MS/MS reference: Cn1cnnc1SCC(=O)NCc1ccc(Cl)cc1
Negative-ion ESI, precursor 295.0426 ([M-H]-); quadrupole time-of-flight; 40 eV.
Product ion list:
m_z = 114.013 | int = 999 | ion = C3H4N3S-; m_z = 82.041 | int = 243 | ion = C3H4N3-; m_z = 113.007 | int = 61; m_z = 113.004 | int = 60 | ion = C8HO-; m_z = 131.035 | int = 21
Collision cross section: 165.2
